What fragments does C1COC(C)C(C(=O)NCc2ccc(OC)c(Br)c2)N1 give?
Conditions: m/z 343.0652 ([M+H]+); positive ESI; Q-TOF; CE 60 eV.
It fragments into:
{77.0392, 100 "C6H5+"; 198.9759, 77 "C8H8BrO+"; 105.0340, 51 "C7H5O+"; 100.0762, 48 "C5H10NO+"; 82.0656, 18 "C5H8N+"; 90.0470, 8 "C7H6+"; 72.0815, 5 "C4H10N+"; 89.0392, 5 "C7H5+"; 91.0549, 4 "C7H7+"; 80.0503, 4 "C5H6N+"}
Collision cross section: 178.2
